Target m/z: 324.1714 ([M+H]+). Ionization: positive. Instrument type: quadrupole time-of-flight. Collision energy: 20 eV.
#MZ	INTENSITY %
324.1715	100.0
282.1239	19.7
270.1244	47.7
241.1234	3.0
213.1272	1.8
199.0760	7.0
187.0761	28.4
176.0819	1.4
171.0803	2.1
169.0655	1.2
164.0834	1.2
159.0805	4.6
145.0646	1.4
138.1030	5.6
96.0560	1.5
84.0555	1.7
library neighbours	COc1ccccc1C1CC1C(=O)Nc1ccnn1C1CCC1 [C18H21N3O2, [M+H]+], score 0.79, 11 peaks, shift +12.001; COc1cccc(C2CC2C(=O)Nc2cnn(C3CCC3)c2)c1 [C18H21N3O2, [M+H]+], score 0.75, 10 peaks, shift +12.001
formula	C19H21N3O2
precursor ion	C19H22N3O2+
smiles	c1nn(CC2CC2)cc1NC(=O)C1CC12CCOc1ccccc12
